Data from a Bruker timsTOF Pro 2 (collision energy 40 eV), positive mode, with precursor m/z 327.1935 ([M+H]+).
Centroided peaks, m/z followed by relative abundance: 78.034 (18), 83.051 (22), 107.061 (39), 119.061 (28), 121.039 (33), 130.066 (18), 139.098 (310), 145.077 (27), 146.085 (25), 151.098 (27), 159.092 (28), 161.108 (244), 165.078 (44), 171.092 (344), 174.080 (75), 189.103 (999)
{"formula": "C17H22N6O", "smiles": "Cc1nnc(NC(=O)C2CN(c3ccccn3)CC2C)n1C1CC1"}
